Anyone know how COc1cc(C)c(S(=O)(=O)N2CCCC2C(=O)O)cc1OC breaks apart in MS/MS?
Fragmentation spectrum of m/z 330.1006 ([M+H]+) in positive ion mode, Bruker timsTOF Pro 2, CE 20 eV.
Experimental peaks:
**ABUNDANT (above 30% of base peak)** 151.0763 [C9H11O2+],167.0711,215.0379 [C9H11O4S+],284.0949 [C13H18NO4S+]
**LESS ABUNDANT (5-30%)** 70.0655 [C4H8N+],153.0906 [C9H13O2+]
**LOW ABUNDANCE (below 5%)** 217.0351,220.1349
CCS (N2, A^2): 169.8
